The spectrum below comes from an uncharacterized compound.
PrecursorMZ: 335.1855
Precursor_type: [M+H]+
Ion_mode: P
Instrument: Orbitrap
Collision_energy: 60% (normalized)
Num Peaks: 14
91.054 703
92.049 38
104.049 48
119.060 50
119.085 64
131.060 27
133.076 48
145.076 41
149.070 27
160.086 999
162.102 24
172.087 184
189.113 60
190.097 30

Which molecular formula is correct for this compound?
C20H22N4O
What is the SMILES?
c1(C)cc2ncc3c(n2n1)CCN(C(=O)C(CC)c1ccccc1)C3
